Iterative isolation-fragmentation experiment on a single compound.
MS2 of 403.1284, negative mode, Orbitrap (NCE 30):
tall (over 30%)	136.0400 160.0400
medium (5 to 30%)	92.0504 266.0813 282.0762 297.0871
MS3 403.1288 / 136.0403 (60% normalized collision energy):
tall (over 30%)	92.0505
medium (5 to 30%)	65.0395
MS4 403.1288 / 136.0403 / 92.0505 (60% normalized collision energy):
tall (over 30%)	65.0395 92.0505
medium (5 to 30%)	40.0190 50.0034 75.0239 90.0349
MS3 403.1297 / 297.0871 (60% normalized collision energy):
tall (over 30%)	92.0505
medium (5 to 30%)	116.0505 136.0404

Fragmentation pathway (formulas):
C23H19N2O5-, minus C16H13NO3 gives C7H6NO2-, minus CO2 gives C6H6N-
C23H19N2O5-, minus C7H6O gives C16H13N2O4-
adduct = [M-H]-
formula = C23H20N2O5
smiles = C(Cc1ccc(O)cc1)(NC(=O)c1ccccc1)C(=O)Nc1ccc(C(=O)O)cc1
name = bentiromide
